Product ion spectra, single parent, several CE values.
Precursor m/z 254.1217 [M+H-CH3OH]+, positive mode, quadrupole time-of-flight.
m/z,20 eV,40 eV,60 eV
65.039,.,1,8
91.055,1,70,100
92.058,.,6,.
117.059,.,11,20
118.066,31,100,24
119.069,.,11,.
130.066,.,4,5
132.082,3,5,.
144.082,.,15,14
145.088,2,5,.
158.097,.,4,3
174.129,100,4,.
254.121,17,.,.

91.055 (C7H7+) becomes the base peak at high energy, while 174.129 (C12H16N+) holds that role at low energy.
1. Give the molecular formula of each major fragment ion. 174.129 C12H16N+; 144.082 C10H10N+; 118.066 C8H8N+; 117.059 C8H7N+; 91.055 C7H7+
2. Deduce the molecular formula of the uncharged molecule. C14H23NO3S
3. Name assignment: 2-(methanesulfonylmethyl)-N-(2-methoxy-2-methylbutyl)aniline
4. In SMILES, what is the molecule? CCC(C)(CNc1ccccc1CS(C)(=O)=O)OC
